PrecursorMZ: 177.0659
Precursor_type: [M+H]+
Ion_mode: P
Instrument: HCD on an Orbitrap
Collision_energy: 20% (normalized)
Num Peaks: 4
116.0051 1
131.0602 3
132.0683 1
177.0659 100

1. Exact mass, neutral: 176.0586
2. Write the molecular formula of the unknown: C9H8N2O2
3. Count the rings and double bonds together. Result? 7
4. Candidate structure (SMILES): O=C(O)Cc1ccc2nc[nH]c2c1
